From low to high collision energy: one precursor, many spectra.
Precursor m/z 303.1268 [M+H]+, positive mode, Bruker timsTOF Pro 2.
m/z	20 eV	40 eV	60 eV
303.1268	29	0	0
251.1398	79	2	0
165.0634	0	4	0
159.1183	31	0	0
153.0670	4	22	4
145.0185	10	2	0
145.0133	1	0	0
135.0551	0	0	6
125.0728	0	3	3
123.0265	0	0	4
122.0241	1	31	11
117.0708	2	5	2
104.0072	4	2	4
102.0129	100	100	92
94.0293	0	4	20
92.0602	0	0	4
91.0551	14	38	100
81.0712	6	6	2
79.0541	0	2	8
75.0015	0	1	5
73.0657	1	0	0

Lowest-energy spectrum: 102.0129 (C2H4N3S+) on top. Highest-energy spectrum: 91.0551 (C7H7+) on top.
- Main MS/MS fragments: 159.1183 C12H15+, 102.0129 C2H4N3S+, 91.0551 C7H7+
- What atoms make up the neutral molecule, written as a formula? C15H18N4OS
- Any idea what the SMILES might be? O=C(Nc1nncs1)NC(c1ccccc1)C1CCCC1
